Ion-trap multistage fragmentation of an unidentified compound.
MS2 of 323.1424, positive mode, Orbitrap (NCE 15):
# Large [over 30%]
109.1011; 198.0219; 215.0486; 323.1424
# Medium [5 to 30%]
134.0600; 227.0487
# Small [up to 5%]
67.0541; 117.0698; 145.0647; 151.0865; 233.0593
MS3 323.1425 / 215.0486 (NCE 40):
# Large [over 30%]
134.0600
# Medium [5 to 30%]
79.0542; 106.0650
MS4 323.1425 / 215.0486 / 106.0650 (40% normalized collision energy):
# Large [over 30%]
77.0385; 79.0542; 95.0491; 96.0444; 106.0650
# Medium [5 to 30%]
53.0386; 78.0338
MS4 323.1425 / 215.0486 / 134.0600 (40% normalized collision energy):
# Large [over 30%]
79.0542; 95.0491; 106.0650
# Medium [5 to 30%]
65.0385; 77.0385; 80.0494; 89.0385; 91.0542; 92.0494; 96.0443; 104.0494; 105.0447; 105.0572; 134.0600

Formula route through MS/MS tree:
C16H23N2O3S+, minus C8H12 gives C8H11N2O3S+, minus CH3NO3S gives C7H8N+
C16H23N2O3S+, minus C8H12 gives C8H11N2O3S+, minus H3NO2S gives C8H8NO+
Which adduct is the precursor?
[M+H]+
What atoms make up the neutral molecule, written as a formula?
C16H22N2O3S
Structure, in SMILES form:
NS(=O)(=O)Cc1cccc(C(=O)NC2CC23CCCCC3)c1
